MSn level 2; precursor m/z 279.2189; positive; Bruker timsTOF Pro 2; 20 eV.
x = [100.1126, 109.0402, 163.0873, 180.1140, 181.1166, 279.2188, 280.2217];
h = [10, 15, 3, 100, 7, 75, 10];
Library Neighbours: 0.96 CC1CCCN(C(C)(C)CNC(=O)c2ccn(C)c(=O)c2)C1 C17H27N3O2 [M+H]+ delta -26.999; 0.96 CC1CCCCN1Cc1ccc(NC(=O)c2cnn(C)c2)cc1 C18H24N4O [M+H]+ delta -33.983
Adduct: [M+H]+
Candidate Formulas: C12H27FN4O2 (-0.6 ppm), C13H31N2O2P (-2.5 ppm), C15H26N4O (+3.5 ppm), C14H30O5 (+8.3 ppm); 7 CHNOPSFCl formulas within 10 ppm
Formula: C15H26N4O
Precursor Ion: C15H27N4O+
Smiles: C1CCN(C(C)(C)CNC(=O)c2n[nH]cc2C)CC1C
